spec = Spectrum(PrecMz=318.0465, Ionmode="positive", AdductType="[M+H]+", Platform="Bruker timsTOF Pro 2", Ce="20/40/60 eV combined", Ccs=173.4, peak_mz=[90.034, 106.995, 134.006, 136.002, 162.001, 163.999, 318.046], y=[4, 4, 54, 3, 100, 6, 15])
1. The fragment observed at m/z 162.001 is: C8H4NOS+
2. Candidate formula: C15H12ClN3OS
3. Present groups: amide, benzene ring, pyridine, thiazole, aryl chloride
4. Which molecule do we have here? N-[(4-chloropyridin-2-yl)methyl]-N-methyl-1,3-benzothiazole-6-carboxamide
5. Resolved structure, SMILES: CN(Cc1cc(Cl)ccn1)C(=O)c1ccc2ncsc2c1
